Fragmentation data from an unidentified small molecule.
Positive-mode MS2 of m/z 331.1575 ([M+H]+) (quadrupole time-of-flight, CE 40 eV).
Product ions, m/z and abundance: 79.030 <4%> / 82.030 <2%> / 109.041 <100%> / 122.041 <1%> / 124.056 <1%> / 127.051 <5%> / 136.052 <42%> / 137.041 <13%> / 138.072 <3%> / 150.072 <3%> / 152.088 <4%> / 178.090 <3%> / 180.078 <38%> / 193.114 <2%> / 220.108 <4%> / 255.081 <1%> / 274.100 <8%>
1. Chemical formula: C17H19FN4O2
2. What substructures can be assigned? amide, methoxy, aniline nitrogen, benzene ring, piperazine, aryl fluoride
3. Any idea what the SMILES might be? COc1cncc(C(=O)N2CCN(c3cccc(F)c3)CC2C)n1
4. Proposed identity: 2-[4-(3-fluorophenyl)-2-methylpiperazine-1-carbonyl]-6-methoxypyrazine
